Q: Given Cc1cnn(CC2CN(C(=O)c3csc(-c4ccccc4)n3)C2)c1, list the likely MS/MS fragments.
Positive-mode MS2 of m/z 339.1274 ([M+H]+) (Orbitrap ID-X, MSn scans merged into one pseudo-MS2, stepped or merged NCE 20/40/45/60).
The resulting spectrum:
56.979 240
135.092 120
153.102 228
160.021 145
178.097 345
206.027 441
257.074 318
339.127 999
